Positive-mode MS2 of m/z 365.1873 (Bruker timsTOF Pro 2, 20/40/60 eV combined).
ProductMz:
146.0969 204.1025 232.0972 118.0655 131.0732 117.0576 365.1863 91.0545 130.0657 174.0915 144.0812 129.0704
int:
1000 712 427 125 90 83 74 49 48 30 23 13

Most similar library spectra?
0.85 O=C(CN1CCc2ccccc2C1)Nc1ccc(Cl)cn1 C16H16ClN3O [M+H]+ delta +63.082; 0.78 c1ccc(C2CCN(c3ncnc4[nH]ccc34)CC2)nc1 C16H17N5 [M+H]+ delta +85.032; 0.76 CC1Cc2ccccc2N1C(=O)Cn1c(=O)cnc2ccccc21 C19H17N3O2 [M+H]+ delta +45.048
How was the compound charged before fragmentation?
[M+H]+
Which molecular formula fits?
C22H24N2O3
Fragmentation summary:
232.0972 C13H14NO3+; 204.1025 C12H14NO2+; 146.0969 C10H12N+; 131.0732 C9H9N+; 130.0657 C9H8N+; 118.0655 C8H8N+; 117.0576 C8H7N+; 91.0545 C7H7+
SMILES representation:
c1ccc2c(c1)N(C(=O)COCC(=O)N1CC(C)c3ccccc31)CC2C
